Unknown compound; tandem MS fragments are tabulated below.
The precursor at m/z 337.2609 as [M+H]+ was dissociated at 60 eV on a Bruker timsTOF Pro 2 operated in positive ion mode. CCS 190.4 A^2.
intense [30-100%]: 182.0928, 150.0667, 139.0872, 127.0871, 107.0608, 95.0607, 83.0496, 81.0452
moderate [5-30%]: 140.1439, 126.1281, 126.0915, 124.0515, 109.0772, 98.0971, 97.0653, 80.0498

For [M+H]+ the neutral molecule weighs 337.2609 - 1.0073 = 336.2536.
Formula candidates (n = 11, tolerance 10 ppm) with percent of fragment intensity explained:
C18H32N4O2 +3.3 ppm, 98%
C13H33ClN8 +5.8 ppm, 22%
C23H32N2 -8.7 ppm, 49%
No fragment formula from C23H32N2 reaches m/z 139.0872, yet C18H32N4O2 explains it as C7H11N2O+.
The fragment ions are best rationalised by C18H32N4O2 (delta +3.3 ppm, RDBE 5).
The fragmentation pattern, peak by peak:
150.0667 C7H8N3O+, loss of C11H25NO
139.0872 C7H11N2O+, loss of C11H22N2O
107.0608 C6H7N2+, loss of C12H26N2O2
95.0607 C5H7N2+, loss of C13H26N2O2
81.0452 C4H5N2+, loss of C14H28N2O2
Which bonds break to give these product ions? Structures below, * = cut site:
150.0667 *CCn1cc(CNC(*)=O)cn1
139.0872 *Cc1cnn(CCOC)c1
107.0608 *CCn1cc(C*)cn1
The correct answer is N-{[1-(2-methoxyethyl)-1H-pyrazol-4-yl]methyl}-3,3,5,5-tetramethylazepane-1-carboxamide, C18H32N4O2, SMILES COCCn1cc(CNC(=O)N2CCC(C)(C)CC(C)(C)C2)cn1.
